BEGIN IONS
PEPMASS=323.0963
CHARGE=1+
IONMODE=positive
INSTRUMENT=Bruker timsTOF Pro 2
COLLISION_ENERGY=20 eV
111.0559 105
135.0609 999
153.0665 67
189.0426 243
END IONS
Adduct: [M+H]+
Candidate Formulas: C7H18ClF2N6O2P (+1.5 ppm), C16H16ClFN2O2 (+1.8 ppm), C10H20F2O7S (-2.3 ppm), C17H19FOS2 (+9.0 ppm), C14H15ClF4N2 (+9.4 ppm); 70 CHNOPSFCl formulas within 10 ppm
Formula: C16H16ClFN2O2
Precursor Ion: C16H17ClFN2O2+
Rdbe: 9
Smiles: Cc1noc(Cl)c1CCC(=O)NC1CCc2cc(F)ccc21
